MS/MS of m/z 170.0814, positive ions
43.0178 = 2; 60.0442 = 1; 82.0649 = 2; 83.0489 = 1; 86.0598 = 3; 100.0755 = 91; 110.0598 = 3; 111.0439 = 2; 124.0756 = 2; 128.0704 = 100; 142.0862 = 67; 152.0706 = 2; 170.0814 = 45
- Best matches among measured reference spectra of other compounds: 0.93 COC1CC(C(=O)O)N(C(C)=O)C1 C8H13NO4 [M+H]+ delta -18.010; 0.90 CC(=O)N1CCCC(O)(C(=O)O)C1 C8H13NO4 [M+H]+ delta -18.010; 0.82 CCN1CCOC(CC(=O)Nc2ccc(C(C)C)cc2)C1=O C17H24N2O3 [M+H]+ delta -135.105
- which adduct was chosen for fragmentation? [M+H-H2O]+
- Which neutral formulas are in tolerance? C8H13NO4 (+1.2 ppm)
- Elemental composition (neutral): C8H13NO4
- Top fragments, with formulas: 142.0862 C7H12NO2+, 128.0704 C6H10NO2+, 100.0755 C5H10NO+
- Which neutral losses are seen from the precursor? CO (carbon monoxide) to 142.0862; C2H2O (ketene) to 128.0704
- Name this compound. Alaremycin 2
- Assigned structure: CC(=O)NC(C)C(=O)CCC(=O)O
- Which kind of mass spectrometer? Orbitrap ID-X
- Collision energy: NCE 20%
